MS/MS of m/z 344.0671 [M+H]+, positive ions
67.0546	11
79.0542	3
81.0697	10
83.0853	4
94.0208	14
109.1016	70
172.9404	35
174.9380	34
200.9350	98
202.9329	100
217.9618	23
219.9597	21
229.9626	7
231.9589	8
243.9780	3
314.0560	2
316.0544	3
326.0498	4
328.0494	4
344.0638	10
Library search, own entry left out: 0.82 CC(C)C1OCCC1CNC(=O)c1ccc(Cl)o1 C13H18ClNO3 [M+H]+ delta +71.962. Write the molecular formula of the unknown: C15H19BrFNO2. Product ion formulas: 217.9618 C7H6BrFNO+, 200.9350 C7H3BrFO+, 172.9404 C6H3BrF+, 109.1016 C8H13+, 94.0208 C6H3F+. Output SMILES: O1CCC(CCNC(=O)c2cc(F)ccc2Br)CC1C. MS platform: Bruker timsTOF Pro 2. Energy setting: 20/40/60 eV combined. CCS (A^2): 167.1.
